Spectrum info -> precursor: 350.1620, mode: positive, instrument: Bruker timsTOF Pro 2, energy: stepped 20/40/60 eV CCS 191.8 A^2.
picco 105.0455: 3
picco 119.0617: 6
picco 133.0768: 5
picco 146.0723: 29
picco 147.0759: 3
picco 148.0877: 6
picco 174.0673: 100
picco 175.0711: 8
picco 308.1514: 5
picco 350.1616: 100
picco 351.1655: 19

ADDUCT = [M+H]+
FORMULA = C19H19N5O2
FRAGMENTS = 308.1514 C17H18N5O+, 174.0673 C9H8N3O+, 148.0877 C8H10N3+, 146.0723 C8H8N3+, 119.0617 C7H7N2+
SMILES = CC(=O)N1CCc2cc(NC(=O)c3cnc4c(c3)c(C)nn4C)ccc21
